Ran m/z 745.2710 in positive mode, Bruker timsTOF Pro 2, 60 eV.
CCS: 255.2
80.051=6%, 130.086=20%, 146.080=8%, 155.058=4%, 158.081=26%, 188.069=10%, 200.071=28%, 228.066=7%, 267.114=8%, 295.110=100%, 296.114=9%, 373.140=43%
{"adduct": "[2M+H]+", "neutral_mass": "372.1321", "formula": "C19H20N2O6", "precursor_ion": "C38H41N4O12+", "fragments": "373.140 C19H21N2O6+; 295.110 C17H15N2O3+; 200.071 C12H10NO2+; 158.081 C7H12NO3+; 130.086 C6H12NO2+", "smiles": "COC(=O)C1CC(O)CN1C(=O)COc1ccc(Oc2ccccn2)cc1"}
